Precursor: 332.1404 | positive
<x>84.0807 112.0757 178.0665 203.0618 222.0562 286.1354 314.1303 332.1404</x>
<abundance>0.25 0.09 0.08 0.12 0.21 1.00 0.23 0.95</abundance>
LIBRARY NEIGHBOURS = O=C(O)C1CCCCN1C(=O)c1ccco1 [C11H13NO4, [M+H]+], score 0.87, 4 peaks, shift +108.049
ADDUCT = [M+H]+
CANDIDATE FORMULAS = C17H18FN3O3 (-0.3 ppm), C14H22ClF4NO (+1.6 ppm), C12H19ClFN7O (+2.3 ppm), C19H22ClNO2 (-2.4 ppm), C10H24ClFN5O2P (-2.7 ppm); 27 CHNOPSFCl formulas within 5 ppm
FORMULA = C17H18FN3O3
FRAGMENTS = 314.1303 C17H17FN3O2+; 286.1354 C16H17FN3O+; 84.0807 C5H10N+
NEUTRAL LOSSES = H2O (water) to 314.1303
DIAGNOSTIC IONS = 84.0807 = tetrahydropyridinium (piperidine type)
SMILES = C1(NC(=O)c2nc(-c3ccccc3F)oc2C)C(=O)NCCC1C
INSTRUMENT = Orbitrap ID-X
COLLISION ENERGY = NCE 20%
